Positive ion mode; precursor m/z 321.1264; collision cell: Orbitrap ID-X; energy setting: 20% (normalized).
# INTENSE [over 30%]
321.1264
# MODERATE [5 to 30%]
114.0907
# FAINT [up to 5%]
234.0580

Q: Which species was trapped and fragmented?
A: [M+H]+
Q: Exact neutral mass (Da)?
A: 320.1195
Q: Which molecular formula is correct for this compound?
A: C16H20N2O3S
Q: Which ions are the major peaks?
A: 114.0907 C6H12NO+
Q: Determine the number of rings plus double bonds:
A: 8
Q: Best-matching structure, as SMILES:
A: O=S(=O)(NCCN1CCOCC1)c1ccc2ccccc2c1
Q: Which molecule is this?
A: N-[2-(morpholin-4-yl)ethyl]naphthalene-2-sulfonamide
